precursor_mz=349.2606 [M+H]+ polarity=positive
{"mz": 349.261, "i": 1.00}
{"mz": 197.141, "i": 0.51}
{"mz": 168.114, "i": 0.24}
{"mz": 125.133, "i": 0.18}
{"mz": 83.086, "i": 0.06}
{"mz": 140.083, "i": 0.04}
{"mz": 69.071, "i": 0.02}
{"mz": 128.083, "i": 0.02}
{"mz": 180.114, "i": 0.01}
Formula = C19H32N4O2
Smiles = CC(C)CC1(C(=O)N2CCCC(c3nnc(CO)n3C)C2)CCCC1
Name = (4-methyl-5-{1-[1-(2-methylpropyl)cyclopentanecarbonyl]piperidin-3-yl}-4H-1,2,4-triazol-3-yl)methanol
Instrument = Bruker timsTOF Pro 2
Collision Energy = 20/40/60 eV combined
Ccs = 182.9
